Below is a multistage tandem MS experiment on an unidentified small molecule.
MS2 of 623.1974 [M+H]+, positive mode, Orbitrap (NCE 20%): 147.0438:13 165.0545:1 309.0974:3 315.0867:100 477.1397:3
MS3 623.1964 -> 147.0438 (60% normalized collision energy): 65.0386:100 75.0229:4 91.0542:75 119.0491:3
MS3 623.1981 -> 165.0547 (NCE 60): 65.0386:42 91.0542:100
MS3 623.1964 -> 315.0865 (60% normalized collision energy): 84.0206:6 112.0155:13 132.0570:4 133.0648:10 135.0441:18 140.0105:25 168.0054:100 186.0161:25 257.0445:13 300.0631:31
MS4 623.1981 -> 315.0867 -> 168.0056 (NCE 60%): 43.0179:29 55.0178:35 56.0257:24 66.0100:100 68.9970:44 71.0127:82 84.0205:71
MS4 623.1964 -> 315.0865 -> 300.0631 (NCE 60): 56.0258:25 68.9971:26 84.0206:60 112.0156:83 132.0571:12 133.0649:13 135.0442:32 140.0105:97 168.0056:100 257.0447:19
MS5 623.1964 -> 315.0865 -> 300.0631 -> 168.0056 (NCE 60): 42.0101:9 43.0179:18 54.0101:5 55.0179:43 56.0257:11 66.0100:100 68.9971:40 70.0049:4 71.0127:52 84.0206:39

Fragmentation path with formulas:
C29H35O15+ -(C20H28O13)-> C9H7O2+
C29H35O15+ -(C20H26O12)-> C9H9O3+
C29H35O15+ -(C12H20O9)-> C17H15O6+ -(C10H11O)-> C7H4O5+
C29H35O15+ -(C12H20O9)-> C17H15O6+ -(CH3)-> C16H12O6+ -(C9H8O)-> C7H4O5+
FORMULA	C29H34O15
CLASS	Phenylpropanoids and polyketides > Flavonoids > Flavonoid glycosides
SMILES	COc1ccc(-c2cc(=O)c3c(O)c(OC)c(OC4OC(CO)C(O)C(O)C4OC4OC(C)C(O)C(O)C4O)cc3o2)cc1
